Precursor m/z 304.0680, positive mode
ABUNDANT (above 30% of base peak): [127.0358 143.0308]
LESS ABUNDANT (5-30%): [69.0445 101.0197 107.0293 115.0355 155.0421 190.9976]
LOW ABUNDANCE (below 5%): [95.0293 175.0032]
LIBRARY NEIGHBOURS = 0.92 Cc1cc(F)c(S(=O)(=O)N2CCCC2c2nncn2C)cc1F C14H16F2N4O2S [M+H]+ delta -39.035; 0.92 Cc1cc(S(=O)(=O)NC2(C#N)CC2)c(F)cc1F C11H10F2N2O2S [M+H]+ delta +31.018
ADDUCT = [M+H]+
CANDIDATE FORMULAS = C10H11F2N5O2S (+1.9 ppm), C9H10FN5O6 (-2.6 ppm), C8H10F5N5S (+10.0 ppm); 53 CHNOPSFCl formulas within 10 ppm
FORMULA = C10H11F2N5O2S
PRECURSOR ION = C10H12F2N5O2S+
SMILES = Cc1cc(S(=O)(=O)NCc2nnn(C)n2)c(F)cc1F
INSTRUMENT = Bruker timsTOF Pro 2
COLLISION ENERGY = 40 eV
CCS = 161.7
